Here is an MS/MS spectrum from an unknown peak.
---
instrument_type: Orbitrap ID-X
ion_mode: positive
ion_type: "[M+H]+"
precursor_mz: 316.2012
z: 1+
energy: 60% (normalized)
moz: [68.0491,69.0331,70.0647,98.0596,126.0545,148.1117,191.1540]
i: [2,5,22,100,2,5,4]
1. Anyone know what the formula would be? C18H25N3O2
2. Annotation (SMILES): Cc1cccc(C)c1N1CCN(C(=O)CN2CCCC2=O)CC1
